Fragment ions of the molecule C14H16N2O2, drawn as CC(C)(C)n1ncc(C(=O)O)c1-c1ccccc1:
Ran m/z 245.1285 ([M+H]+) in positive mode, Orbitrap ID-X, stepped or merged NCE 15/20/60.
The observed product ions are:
m/z,abundance
57.0697,7
95.0489,6
115.0541,3
116.0493,9
130.0285,2
144.0443,24
171.0554,36
189.0658,100
